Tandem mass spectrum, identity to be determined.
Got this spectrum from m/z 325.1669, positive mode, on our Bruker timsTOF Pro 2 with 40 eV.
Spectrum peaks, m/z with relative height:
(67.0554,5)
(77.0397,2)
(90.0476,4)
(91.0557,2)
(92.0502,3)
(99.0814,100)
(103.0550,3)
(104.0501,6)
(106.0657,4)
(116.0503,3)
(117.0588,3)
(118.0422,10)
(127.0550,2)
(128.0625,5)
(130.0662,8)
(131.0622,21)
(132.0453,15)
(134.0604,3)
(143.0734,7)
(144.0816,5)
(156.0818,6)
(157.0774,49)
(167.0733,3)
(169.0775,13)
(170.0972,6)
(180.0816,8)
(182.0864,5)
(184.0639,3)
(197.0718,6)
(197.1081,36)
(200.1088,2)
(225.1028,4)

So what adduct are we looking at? [M+H]+. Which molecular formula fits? C18H20N4O2. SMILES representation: COC1(c2noc(C(c3ccccc3)n3cccn3)n2)CCCC1. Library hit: 3-(1-methoxycyclopentyl)-5-[phenyl(1H-pyrazol-1-yl)methyl]-1,2,4-oxadiazole.
